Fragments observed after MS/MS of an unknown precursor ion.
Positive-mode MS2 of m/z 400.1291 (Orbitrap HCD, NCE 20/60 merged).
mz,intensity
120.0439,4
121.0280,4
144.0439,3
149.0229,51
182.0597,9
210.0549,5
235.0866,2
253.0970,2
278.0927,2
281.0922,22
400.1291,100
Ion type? [M+H]+. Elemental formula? C23H17N3O4. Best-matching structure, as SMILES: Cc1nc2ccccc2c(=O)n1-c1cccc(NC(=O)c2ccc3c(c2)OCO3)c1.
